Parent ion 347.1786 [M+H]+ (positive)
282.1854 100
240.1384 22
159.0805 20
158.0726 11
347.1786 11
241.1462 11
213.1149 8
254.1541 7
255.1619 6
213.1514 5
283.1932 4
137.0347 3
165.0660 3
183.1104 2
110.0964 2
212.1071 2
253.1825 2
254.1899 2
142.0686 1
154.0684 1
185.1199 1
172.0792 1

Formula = C19H26N2O2S
Precursor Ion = C19H27N2O2S+
Smiles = N=S1(=O)CCCC2(CCCN2C(=O)c2cccc(C3CCC3)c2)C1
Instrument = Orbitrap ID-X
Collision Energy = NCE 30%
